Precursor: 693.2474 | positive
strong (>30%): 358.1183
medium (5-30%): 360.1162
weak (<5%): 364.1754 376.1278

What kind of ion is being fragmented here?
[2M+Na]+
Neutral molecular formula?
C18H22ClNO3
MS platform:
Bruker timsTOF Pro 2
CE:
20/40/60 eV combined
CCS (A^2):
261.5
